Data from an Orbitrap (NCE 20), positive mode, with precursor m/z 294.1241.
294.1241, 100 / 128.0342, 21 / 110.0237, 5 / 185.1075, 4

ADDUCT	[M+H]+
FORMULA	C17H15N3O2
SMILES	Cc1ocnc1C(=O)Nc1ccc(Cc2ccncc2)cc1
